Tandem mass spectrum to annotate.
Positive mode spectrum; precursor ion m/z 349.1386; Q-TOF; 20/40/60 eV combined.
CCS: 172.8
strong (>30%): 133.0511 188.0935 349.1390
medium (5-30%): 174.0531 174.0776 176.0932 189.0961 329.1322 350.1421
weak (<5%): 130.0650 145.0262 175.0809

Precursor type [M+H]+; M(neutral) = 349.1386 - 1.0073 = 348.1313 Da.
Of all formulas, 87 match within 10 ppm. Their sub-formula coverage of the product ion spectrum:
C16H15F3N6 +0.8 ppm, 89%
C12H20F4N2O5 +1.4 ppm, 63%
C13H16F4N6O -2.4 ppm, 81%
C13H17ClN10 -3.7 ppm, 77%
Fragment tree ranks C16H15F3N6 first (+0.8 ppm, RDBE 11).
Which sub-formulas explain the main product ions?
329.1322 C16H15F2N6+, loss of hydrogen fluoride (FH)
188.0935 C9H10N5+, loss of C7H6F3N
176.0932 C8H10N5+, loss of C8H6F3N
174.0776 C8H8N5+, loss of C8H8F3N
174.0531 C8H7F3N+, loss of C8H9N5
133.0511 C6H5N4+, loss of C10H11F3N2
130.0650 C9H8N+, loss of C7H8F3N5
Substructures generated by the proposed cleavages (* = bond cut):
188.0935 *CC(C*)Nc1ncnc2c1cnn2C
133.0511 *c1ncnc2c1cnn2C
130.0650 *c1ccc(N2CC(*)C2)cc1
Spectrum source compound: n1cnc(NC2CN(c3ccc(C(F)(F)F)cc3)C2)c2cnn(C)c12, C16H15F3N6.
